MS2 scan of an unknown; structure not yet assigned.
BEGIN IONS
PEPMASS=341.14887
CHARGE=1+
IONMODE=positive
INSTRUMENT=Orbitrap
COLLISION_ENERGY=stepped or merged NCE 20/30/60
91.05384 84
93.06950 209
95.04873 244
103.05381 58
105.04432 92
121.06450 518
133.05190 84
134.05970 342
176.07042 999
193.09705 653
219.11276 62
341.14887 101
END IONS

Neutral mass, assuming [M+H]+: 341.14887 - 1.0073 = 340.1416 Da.
Entry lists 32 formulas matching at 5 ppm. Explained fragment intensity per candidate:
C14H21ClN6O2 +0.4 ppm, 100%
C13H21N6O3P +0.9 ppm, 100%
C19H20N2O4 -2.1 ppm, 100%
C12H17FN8O3 +2.4 ppm, 100%
Rather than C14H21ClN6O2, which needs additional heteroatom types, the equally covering C19H20N2O4 is selected (-2.1 ppm, RDBE 11).
Given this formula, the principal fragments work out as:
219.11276 C12H15N2O2+, loss of C7H6O2
193.09705 C10H13N2O2+, loss of C9H8O2
176.07042 C10H10NO2+, loss of C9H11NO2
134.05970 C8H8NO+, loss of C11H13NO3
133.05190 C8H7NO+, loss of C11H14NO3
121.06450 C8H9O+, loss of C11H12N2O3
95.04873 C6H7O+, loss of C13H14N2O3
93.06950 C7H9+, loss of C12H12N2O4
91.05384 C7H7+, loss of C12H14N2O4
These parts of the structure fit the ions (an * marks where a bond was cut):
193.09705 *NCc1ccc(-c2c(C)noc2C)o1
176.07042 *Cc1ccc(-c2c(C)noc2C)o1
121.06450 *C(C)Oc1ccccc1
95.04873 *Oc1ccccc1
In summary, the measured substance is N(Cc1ccc(-c2c(C)noc2C)o1)C(=O)C(C)Oc1ccccc1, of composition C19H20N2O4.
